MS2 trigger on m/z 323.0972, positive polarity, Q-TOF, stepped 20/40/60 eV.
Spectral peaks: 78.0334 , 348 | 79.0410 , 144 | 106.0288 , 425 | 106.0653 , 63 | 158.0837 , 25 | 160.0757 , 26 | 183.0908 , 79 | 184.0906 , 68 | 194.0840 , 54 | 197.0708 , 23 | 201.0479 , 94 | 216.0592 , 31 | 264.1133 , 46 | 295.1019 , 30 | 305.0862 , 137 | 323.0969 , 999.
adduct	[M+H]+
formula	C17H14N4OS
smiles	Cc1cc(Sc2ncccn2)ccc1NC(=O)c1ccncc1
